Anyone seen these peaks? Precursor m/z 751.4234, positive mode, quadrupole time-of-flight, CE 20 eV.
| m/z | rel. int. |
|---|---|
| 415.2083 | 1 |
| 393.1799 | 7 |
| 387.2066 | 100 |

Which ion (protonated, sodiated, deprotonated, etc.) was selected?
[2M+Na]+
Neutral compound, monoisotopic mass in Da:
364.2162
Neutral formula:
C20H29FN2O3
Ring/double-bond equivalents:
7
